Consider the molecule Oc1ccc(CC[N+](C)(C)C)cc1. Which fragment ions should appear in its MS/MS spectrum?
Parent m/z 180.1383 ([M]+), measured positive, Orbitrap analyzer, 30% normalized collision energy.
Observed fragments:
strong (>30%): 121.0645
medium (5-30%): 60.0805 93.0695 180.1383
